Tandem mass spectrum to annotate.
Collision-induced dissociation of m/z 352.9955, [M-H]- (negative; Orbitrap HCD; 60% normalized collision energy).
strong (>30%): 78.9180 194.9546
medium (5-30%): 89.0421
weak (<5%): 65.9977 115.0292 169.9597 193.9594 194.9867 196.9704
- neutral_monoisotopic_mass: 354.0038
- Which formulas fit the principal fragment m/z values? 89.0421 C4H9S-; 78.9180 Br-
- Determine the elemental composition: C14H15BrN2O2S
- What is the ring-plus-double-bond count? 8
- Functional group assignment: thioether, benzene ring, pyrimidine, aryl bromide
- SMILES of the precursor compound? CC(C)CSc1nc(O)cc(=O)n1-c1ccc(Br)cc1
